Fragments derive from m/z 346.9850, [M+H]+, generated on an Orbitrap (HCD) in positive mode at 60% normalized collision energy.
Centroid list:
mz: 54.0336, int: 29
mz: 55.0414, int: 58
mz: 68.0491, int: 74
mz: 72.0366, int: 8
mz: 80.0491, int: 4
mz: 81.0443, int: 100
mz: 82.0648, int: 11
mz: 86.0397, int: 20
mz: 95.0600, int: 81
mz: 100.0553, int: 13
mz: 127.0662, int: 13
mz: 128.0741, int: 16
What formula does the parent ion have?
C12H13BrFN2O2S+
Give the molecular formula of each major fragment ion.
128.0741 C6H9FN2+, 127.0662 C6H8FN2+, 95.0600 C5H7N2+, 81.0443 C4H5N2+, 80.0491 C5H6N+
Determine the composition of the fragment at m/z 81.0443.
C4H5N2+
Candidate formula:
C12H12BrFN2O2S
Identify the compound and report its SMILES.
O=S(=O)(Cc1cnn(CCF)c1)c1ccccc1Br
